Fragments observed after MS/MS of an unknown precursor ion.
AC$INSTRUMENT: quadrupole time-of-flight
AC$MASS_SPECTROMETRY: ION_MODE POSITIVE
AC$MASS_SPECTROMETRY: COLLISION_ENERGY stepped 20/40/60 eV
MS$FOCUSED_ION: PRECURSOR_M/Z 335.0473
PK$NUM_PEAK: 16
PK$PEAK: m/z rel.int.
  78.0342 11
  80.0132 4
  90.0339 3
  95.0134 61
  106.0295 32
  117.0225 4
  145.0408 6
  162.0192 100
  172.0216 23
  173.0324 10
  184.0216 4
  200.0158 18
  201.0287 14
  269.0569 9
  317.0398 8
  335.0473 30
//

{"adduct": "[M+H]+", "neutral_mass": "334.0401", "precursor_ion": "C15H9F2N2O5+", "fragments": "269.0569 C14H9N2O4+; 201.0287 C10H5N2O3+; 200.0158 C8H4F2NO3+; 172.0216 C7H4F2NO2+; 78.0342 C5H4N+", "formula": "C15H8F2N2O5", "rdbe": "12", "groups": "amide; benzene ring; furan", "smiles": "O=C(Nc1ccc2c(c1)OC(F)(F)O2)c1cc(-c2ccco2)on1"}
